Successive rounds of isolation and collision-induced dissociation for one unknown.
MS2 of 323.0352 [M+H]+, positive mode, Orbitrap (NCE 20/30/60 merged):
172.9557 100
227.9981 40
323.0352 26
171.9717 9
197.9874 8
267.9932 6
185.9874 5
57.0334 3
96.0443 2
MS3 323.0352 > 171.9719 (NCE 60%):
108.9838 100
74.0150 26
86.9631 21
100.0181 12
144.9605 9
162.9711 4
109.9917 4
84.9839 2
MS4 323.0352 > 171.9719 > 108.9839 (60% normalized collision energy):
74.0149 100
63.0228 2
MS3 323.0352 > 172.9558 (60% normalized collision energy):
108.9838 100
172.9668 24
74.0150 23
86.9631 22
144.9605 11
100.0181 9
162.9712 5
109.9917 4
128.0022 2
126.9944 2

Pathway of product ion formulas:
C15H13Cl2N2O2+ -(C8H9NO2)-> C7H4Cl2N+ -(CH2ClN)-> C6H2Cl+
C15H13Cl2N2O2+ -(C8H10N2O)-> C7H3Cl2O+
Identify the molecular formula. C15H12Cl2N2O2. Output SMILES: O=C(c1ccc(Cl)cc1Cl)N1CC(Oc2ccncc2)C1.
